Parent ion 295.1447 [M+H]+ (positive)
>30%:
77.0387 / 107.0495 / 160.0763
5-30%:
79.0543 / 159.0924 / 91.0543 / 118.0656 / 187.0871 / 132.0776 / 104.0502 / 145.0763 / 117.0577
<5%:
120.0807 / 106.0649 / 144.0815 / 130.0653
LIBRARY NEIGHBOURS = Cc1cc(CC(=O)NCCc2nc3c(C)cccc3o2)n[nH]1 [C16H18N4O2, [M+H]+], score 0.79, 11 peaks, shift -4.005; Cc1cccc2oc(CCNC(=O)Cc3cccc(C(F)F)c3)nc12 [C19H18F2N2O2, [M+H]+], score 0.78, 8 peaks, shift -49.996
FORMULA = C18H18N2O2
FRAGMENTS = 160.0763 C10H10NO+, 159.0924 C10H11N2+, 107.0495 C7H7O+, 79.0543 C6H7+, 77.0387 C6H5+
RDBE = 11
SMILES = Cc1coc(-c2cc(NCc3cccc(O)c3)ccc2C)n1
INSTRUMENT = Bruker timsTOF Pro 2
COLLISION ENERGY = 60 eV
CCS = 166.2
